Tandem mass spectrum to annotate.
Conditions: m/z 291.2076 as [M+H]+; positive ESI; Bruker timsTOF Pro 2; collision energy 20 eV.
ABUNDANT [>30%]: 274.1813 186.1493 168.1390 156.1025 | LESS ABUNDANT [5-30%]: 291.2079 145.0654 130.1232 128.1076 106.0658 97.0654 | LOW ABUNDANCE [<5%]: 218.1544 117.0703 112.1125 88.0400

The [M+H]+ assignment implies a neutral mass of 291.2076 - 1.0073 = 290.2003 Da.
At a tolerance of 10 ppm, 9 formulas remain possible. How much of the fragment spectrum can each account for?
C10H26N8S +0.7 ppm, 15%
C14H27FN2O3 -0.9 ppm, 75%
C17H26N2O2 +3.1 ppm, 100%
C10H23FN8O +8.4 ppm, 21%
C14H30N2O2S -8.5 ppm, 75%
Result: C17H26N2O2 explains the most MS/MS signal at +3.1 ppm, RDBE 6.
Key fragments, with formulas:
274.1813 C17H24NO2+, loss of ammonia (H3N)
186.1493 C10H20NO2+, loss of C7H7N
168.1390 C10H18NO+, loss of C7H9NO
156.1025 C8H14NO2+, loss of C9H13N
145.0654 C10H9O+, loss of C7H18N2O
128.1076 C7H14NO+, loss of C10H13NO
97.0654 C6H9O+, loss of C11H18N2O
Substructures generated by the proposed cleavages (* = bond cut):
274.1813 *C(c1ccccc1)C(C)C(=O)N(C)CC1CCCCO1
186.1493 *C(C)C(=O)N(C)CC1CCCCO1
156.1025 *C(=O)N(C)CC1CCCCO1
145.0654 *C(=O)C(C)C(*)c1ccccc1
Answer: 3-amino-N,2-dimethyl-N-[(oxan-2-yl)methyl]-3-phenylpropanamide; C17H26N2O2; CC(C(=O)N(C)CC1CCCCO1)C(N)c1ccccc1
